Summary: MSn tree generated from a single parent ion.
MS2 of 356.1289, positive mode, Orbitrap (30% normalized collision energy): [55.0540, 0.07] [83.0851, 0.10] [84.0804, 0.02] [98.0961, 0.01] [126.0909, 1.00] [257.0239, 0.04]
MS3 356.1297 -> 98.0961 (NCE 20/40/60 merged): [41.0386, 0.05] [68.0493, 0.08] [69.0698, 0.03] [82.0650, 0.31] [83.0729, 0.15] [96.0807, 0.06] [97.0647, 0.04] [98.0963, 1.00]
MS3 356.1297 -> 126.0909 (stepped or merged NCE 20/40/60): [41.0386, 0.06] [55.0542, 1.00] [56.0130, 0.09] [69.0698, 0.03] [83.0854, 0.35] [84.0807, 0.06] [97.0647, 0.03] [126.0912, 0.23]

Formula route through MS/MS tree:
C17H24Cl2N3O+ -(C11H12Cl2N2O)-> C6H12N+
C17H24Cl2N3O+ -(C10H12Cl2N2)-> C7H12NO+
{"adduct": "[M+H]+", "formula": "C17H23Cl2N3O", "smiles": "C(=O)(N1CCC(C)CC1)N1CCN(c2cc(Cl)ccc2Cl)CC1"}
